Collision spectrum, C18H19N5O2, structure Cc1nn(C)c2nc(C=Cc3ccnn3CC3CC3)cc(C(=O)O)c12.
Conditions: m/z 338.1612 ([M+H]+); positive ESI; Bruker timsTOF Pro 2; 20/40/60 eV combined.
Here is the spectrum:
m/z & 相対強度 & 帰属 \\
168.067 & 2 &  \\
196.086 & 3 &  \\
197.090 & 2 &  \\
211.104 & 3 &  \\
238.110 & 10 & C13H12N5+ \\
242.094 & 3 &  \\
250.109 & 3 & C14H12N5+ \\
270.108 & 4 &  \\
271.108 & 4 &  \\
284.115 & 38 & C14H14N5O2+ \\
292.157 & 3 & C17H18N5+ \\
296.115 & 8 & C15H14N5O2+ \\
320.152 & 4 & C18H18N5O+ \\
338.163 & 100 & C18H20N5O2+ \\
